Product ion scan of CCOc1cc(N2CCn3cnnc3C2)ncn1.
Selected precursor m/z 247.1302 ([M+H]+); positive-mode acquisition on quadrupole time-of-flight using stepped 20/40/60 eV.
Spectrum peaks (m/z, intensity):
* 68.014 ; intensité 0.08
* 82.041 ; intensité 0.12
* 94.029 ; intensité 0.15
* 138.067 ; intensité 0.51
* 150.067 ; intensité 0.19
* 165.078 ; intensité 0.22
* 166.098 ; intensité 0.20
* 178.098 ; intensité 0.10
* 192.089 ; intensité 0.09
* 202.073 ; intensité 0.08
* 219.099 ; intensité 0.92
* 247.131 ; intensité 1.00
